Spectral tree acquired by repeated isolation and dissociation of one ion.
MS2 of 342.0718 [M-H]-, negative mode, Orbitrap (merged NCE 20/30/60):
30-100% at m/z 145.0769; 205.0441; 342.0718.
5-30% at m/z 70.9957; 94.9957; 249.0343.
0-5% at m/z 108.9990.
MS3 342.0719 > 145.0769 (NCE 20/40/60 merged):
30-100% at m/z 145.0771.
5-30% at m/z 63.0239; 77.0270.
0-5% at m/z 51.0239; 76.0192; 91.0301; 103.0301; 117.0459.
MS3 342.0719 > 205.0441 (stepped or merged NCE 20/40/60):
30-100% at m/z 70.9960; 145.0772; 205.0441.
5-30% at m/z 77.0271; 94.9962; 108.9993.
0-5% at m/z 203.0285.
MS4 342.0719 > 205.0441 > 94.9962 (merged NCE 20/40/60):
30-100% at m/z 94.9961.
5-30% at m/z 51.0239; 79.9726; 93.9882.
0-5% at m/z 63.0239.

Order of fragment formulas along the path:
C17H13FN3O2S- -(C7H4FNO)-> C10H9N2OS-
1. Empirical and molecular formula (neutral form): C17H14FN3O2S
2. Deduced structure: Cc1c(C(=O)Nc2ccc(F)cc2)sc2nc3n(c(=O)c12)CCC3
